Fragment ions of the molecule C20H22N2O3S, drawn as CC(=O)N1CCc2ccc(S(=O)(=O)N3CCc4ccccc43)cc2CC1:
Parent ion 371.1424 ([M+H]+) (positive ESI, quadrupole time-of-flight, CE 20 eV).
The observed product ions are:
        m/z  norm. int.  Annotation
   371.1430          33 C20H23N2O3S+
   307.1808           5
   265.1723           2
   254.0848          14 C12H16NO3S+
   236.0745           4 C12H14NO2S+
   190.1230           3   C12H16NO+
   119.0733         100      C8H9N+
   118.0654          14      C8H8N+
Collision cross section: 176.2
